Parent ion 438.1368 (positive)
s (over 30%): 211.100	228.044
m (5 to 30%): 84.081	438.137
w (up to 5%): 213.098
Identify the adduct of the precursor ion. [M+H]+
Which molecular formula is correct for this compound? C19H24ClN5O3S
Major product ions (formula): 211.100 C11H16ClN2+; 84.081 C5H10N+
Indicative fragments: 84.081 = tetrahydropyridinium (piperidine type)
How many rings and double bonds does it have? 10
Suggested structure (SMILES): N1(C(=O)Nc2ccc(S(=O)(=O)N(C)C)cn2)CCC(Nc2ccc(Cl)cc2)CC1
MS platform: Bruker timsTOF Pro 2
Which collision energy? 20 eV
CCS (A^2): 217.6
